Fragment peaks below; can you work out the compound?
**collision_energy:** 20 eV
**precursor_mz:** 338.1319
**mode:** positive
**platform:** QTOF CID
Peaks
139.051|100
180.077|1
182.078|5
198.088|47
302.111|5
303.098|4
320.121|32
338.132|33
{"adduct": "[M+H]+", "neutral_mass": "337.1238", "precursor_ion": "C16H18F2N3O3+", "fragments": "320.121 C16H16F2N3O2+, 302.111 C16H14F2N3O+, 198.088 C8H12N3O3+, 182.078 C10H10F2N+", "neutral_losses": "H2O (water) to 320.121, H4O2 (two waters) to 302.111", "formula": "C16H17F2N3O3", "rdbe": "9", "groups": "amide, alcohol, methoxy, benzene ring, pyrrolidine, pyrazole, aryl fluoride", "smiles": "COc1cc(C(=O)N2CC(O)CC2c2cc(F)ccc2F)nn1C"}
